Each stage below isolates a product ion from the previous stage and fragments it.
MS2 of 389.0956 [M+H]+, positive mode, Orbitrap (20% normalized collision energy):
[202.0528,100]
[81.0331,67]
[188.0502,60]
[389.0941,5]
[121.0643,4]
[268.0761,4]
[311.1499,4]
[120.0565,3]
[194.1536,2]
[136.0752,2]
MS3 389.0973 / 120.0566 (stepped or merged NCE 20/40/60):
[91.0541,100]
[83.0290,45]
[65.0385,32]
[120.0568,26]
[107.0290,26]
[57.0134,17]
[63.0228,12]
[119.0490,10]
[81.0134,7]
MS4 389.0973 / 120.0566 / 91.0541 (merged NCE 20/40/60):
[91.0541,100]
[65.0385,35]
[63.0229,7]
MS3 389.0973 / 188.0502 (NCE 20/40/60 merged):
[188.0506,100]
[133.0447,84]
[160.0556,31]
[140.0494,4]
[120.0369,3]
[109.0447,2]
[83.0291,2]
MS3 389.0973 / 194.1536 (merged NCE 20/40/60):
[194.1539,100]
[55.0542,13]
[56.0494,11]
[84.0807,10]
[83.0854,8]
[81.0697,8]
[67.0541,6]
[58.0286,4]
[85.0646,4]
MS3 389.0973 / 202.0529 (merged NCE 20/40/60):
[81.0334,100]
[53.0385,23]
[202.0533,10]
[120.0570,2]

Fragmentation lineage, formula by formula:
C19H18FN2O4S+, minus C8H11NO3S gives C11H7FNO+
C19H18FN2O4S+, minus C11H6FNO gives C8H12NO3S+
FORMULA	C19H17FN2O4S
SMILES	O=C(c1cc(-c2ccc(F)cc2)c[nH]1)N1CC(S(=O)(=O)Cc2ccco2)C1
